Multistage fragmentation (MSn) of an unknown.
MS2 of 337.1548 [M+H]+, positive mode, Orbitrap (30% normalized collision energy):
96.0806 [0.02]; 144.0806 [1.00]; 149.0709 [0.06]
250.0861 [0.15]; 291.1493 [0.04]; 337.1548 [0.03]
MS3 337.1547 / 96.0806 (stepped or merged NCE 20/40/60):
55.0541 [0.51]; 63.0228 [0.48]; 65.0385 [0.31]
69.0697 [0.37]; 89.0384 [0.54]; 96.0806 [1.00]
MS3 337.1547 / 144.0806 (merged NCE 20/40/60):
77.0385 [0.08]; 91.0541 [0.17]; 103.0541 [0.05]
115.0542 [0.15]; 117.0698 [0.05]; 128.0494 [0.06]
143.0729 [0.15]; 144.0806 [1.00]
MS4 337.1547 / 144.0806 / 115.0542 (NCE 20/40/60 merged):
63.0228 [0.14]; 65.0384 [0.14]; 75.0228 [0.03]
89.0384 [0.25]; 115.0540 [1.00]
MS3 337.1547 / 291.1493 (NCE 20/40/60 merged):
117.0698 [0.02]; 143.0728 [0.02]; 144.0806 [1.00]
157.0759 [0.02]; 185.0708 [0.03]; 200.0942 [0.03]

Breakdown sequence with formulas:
C20H21N2O3+, minus C10H11NO3 gives C10H10N+, minus CH3N gives C9H7+
C20H21N2O3+, minus CH2O2 gives C19H19N2O+
formula: C20H20N2O3
smiles: Cc1cc2ccccc2n1CC(=O)NC(Cc1ccccc1)C(=O)O
name: EiM08-12773
